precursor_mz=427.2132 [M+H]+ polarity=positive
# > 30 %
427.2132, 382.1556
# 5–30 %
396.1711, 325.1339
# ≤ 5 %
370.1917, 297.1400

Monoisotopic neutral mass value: 426.2056. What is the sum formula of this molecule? C26H26N4O2. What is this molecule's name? MEK inhibitor. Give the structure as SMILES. CNC(=O)c1ccc2c(C(=Nc3cccc(CN(C)C)c3)c3ccccc3)c(O)[nH]c2c1. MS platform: Orbitrap ID-X. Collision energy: NCE 20%.
